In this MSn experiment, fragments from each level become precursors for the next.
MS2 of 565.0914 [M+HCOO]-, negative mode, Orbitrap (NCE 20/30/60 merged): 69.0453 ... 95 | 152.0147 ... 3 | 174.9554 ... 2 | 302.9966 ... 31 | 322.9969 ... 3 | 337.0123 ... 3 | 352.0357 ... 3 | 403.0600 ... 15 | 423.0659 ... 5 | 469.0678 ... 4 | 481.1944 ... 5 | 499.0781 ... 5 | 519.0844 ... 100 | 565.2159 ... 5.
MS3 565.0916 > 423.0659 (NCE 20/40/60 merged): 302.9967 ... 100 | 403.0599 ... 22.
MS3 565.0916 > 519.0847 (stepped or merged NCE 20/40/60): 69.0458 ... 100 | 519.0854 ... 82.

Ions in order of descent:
C22H19ClF5N4O6- -(CH2O2)-> C21H17ClF5N4O4-
1. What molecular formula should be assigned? C21H18ClF5N4O4
2. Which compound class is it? Anilides
3. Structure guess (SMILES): CCn1c(CO)nn(-c2cc(OC(C)C(F)(F)F)c(C(=O)Nc3c(F)cccc3Cl)cc2F)c1=O
